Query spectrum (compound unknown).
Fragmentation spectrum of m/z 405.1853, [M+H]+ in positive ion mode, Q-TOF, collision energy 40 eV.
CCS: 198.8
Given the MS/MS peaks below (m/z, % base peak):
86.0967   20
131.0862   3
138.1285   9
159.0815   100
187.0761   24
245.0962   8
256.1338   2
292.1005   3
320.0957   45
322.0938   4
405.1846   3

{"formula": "C21H28N2O4S", "smiles": "Cc1ccc2c(CC(=O)NC3CS(=O)(=O)CC3N3CCCCC3)coc2c1C"}
